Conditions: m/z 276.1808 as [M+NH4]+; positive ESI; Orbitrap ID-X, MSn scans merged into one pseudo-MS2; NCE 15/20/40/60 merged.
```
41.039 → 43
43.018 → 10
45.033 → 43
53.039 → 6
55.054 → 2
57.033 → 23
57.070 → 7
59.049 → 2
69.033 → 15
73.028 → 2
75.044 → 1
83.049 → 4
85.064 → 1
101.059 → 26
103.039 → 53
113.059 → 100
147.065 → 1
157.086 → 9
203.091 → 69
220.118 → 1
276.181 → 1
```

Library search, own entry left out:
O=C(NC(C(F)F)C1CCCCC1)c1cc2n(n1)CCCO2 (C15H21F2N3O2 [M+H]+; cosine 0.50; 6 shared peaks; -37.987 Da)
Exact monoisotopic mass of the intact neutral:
258.1467
Candidate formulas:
C9H18F4N4 (+0.8 ppm), C13H22O5 (+1.0 ppm), C14H26S2 (-2.4 ppm); 5 CHNOPSFCl formulas within 5 ppm
Q: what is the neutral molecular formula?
C13H22O5
SMILES:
C#CCOCCOCCOCC(=O)OC(C)(C)C
Annotated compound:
PROPARGYL-PEG2-CH2CO2TBU
